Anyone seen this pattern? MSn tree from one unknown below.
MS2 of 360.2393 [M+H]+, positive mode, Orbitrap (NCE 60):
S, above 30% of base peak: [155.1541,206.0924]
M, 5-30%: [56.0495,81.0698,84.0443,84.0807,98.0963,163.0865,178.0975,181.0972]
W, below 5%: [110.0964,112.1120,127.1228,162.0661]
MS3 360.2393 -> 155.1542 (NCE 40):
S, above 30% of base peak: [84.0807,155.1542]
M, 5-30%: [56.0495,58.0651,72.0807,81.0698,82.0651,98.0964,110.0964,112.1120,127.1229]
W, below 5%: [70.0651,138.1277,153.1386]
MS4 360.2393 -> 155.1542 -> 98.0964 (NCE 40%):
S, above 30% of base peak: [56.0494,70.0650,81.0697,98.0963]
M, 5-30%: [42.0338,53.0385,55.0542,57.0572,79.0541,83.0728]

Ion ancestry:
C19H30N5O2+ -(C10H11N3O2)-> C9H19N2+ -(C3H7N)-> C6H12N+
Give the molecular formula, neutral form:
C19H29N5O2
Resolved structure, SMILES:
C12CCC(CCN(CC)C1)N2C(=O)Nc1ccc(N2CCOCC2)cn1
